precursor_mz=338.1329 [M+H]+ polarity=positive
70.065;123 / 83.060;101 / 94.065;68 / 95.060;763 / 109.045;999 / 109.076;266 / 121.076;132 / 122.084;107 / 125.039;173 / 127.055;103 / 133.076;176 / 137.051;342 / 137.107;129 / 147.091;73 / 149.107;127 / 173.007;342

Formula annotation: C16H20FN3O2S
Main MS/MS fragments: 173.007 C7H6FO2S+, 149.107 C9H13N2+, 137.107 C8H13N2+, 133.076 C8H9N2+, 121.076 C7H9N2+, 109.076 C6H9N2+, 109.045 C7H6F+, 95.060 C5H7N2+
List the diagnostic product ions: 109.045 = fluorobenzyl
Propose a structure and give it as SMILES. Cc1cc(F)ccc1S(=O)(=O)N1CCCC(c2cnn(C)c2)C1
Instrument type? Orbitrap ID-X
CE: NCE 60%
